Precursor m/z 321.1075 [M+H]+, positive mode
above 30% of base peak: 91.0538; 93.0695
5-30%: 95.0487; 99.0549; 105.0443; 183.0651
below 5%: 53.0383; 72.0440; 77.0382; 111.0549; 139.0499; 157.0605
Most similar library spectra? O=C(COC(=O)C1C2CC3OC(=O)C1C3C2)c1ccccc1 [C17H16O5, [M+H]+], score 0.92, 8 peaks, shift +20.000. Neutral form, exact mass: 320.1008. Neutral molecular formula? C15H16N2O6. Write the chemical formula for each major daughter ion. 183.0651 C9H11O4+; 99.0549 C4H7N2O+; 95.0487 C6H7O+; 93.0695 C7H9+; 91.0538 C7H7+. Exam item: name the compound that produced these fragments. 2-[(5-methyl-1,2-oxazol-3-yl)amino]-2-oxoethyl 2-oxohexahydro-2H-3,5-methanocyclopenta[b]furan-7-carboxylate. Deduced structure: Cc1cc(NC(=O)COC(=O)C2C3CC4OC(=O)C2C4C3)no1. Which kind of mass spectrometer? Orbitrap ID-X. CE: NCE 60%.
